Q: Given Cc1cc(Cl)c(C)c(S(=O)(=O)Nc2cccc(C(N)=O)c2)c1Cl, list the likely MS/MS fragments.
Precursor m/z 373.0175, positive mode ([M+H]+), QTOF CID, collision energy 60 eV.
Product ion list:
s, >30%: 80.050, 91.042 [C6H5N+], 92.050 [C6H6N+], 93.058 [C6H7N+], 107.061 [C6H7N2+], 109.053, 119.037, 120.045 [C7H6NO+], 136.063 [C7H8N2O+]. m, 5-30%: 66.047, 92.027, 102.049, 108.046, 117.046, 135.055 [C7H7N2O+], 136.039.
Ion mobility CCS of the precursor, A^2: 182.8
